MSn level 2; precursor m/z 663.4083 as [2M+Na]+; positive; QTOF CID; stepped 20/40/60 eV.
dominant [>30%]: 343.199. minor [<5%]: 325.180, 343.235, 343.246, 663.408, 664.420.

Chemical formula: C18H28N2O3
Double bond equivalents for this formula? 6
